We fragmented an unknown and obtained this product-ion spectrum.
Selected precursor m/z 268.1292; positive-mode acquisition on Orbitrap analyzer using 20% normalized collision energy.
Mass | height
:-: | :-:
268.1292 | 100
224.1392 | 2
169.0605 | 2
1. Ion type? [M+H]+
2. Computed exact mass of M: 267.1219
3. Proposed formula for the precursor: C12H18N3O4+
4. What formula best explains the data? C12H17N3O4
5. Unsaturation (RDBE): 6
6. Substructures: carboxylic acid, amide, imidazole
7. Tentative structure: CCCN(CC(=O)O)C(=O)c1cnc2n1CCOC2
